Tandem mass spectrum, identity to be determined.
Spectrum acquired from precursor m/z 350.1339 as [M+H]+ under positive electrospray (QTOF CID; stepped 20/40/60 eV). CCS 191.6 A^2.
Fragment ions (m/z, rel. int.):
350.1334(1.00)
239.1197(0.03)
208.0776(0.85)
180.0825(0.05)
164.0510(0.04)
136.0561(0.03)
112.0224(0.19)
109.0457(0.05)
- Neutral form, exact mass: 349.1260
- The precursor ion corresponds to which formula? C17H21FN3O2S+
- For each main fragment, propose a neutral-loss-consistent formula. 208.0776 C11H11FNO2+, 180.0825 C10H11FNO+, 109.0457 C7H6F+
- Interpret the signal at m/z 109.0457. C7H6F+
- What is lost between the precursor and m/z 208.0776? C6H10N2S
- Class-specific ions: 109.0457 = fluorobenzyl
- Chemical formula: C17H20FN3O2S
- What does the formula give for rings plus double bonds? 9
- Which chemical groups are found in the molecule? amide; aniline nitrogen; benzene ring; morpholine; thiazole; aryl fluoride
- Compound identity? 3-fluoro-N-methyl-N-[(2-methyl-1,3-thiazol-5-yl)methyl]-4-(morpholin-4-yl)benzamide
- Deduced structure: Cc1ncc(CN(C)C(=O)c2ccc(N3CCOCC3)c(F)c2)s1
